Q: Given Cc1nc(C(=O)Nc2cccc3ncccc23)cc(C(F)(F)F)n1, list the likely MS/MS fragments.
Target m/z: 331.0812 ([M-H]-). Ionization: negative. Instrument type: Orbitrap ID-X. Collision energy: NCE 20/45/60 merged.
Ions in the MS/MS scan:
strong (>30%): 100.000 120.006 161.032 [C6H4F3N2-] 331.081 [C16H10F3N4O-]
medium (5-30%): 134.022 169.040 [C10H5N2O-] 179.043
weak (<5%): 50.003
